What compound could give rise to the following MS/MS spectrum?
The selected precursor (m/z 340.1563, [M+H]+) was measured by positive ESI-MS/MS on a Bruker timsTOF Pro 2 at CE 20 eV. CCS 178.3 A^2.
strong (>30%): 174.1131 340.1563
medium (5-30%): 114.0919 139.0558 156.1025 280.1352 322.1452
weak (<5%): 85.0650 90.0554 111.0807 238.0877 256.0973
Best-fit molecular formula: C17H22FNO5. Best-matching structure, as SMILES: COc1ccc(CC(=O)N(CCC(=O)O)CC2CCCO2)cc1F.
